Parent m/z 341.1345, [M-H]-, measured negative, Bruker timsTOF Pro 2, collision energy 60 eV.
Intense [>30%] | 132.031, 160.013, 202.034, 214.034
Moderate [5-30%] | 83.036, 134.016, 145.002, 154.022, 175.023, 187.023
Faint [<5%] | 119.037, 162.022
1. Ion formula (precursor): C14H16F3N6O-
2. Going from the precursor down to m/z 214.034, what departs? C7H13NO
3. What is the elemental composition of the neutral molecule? C14H17F3N6O
4. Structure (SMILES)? O=C(CCNc1cc(C(F)(F)F)nc2ncnn12)N1CCCCC1
